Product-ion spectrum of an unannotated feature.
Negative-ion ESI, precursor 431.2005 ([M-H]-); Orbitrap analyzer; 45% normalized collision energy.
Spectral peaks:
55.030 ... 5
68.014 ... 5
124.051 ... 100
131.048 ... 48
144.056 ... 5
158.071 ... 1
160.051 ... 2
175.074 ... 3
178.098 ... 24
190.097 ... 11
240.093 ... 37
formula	C24H25FN6O
smiles	n1(Cc2ccc(F)cc2)c(N2CCC(N(C)c3nccc(=O)[nH]3)CC2)nc2ccccc21
name	Mizolastine
